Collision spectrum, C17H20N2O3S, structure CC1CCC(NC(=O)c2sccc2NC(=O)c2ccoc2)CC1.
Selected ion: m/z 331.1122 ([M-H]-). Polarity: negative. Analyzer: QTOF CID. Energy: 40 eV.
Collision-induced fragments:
[192.0123,0.62] (C9H6NO2S-), [164.0172,0.54] (C8H6NOS-), [136.0225,0.04] (C7H6NS-), [134.0061,0.03] (C7H4NS-), [123.9858,1.00] (C5H2NOS-), [95.9902,0.03] (C4H2NS-), [67.0180,0.06] (C4H3O-)
Ion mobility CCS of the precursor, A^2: 180.9
